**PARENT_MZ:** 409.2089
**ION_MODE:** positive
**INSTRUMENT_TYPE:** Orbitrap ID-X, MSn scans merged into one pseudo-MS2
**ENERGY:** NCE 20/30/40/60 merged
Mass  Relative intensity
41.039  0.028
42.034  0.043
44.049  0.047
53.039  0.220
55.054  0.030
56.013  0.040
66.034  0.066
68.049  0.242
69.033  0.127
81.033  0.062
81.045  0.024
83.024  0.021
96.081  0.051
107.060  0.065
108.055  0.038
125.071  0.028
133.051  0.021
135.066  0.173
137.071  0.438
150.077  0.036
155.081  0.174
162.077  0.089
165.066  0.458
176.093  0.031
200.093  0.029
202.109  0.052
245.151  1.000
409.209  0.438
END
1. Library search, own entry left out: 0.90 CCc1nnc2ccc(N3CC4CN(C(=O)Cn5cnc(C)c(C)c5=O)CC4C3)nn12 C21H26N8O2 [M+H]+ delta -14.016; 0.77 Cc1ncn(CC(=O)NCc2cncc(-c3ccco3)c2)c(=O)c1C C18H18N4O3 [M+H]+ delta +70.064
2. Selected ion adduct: [M+H]+
3. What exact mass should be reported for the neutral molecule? 408.2022
4. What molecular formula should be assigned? C20H24N8O2
5. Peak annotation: 245.151 C12H17N6+, 165.066 C8H9N2O2+, 162.077 C7H8N5+, 137.071 C7H9N2O+, 135.066 C6H7N4+, 69.033 C4H5O+, 68.049 C4H6N+, 53.039 C4H5+
6. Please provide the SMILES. Cc1ncn(CC(=O)N2CC3CN(c4ncnc5c4ncn5C)CC3C2)c(=O)c1C
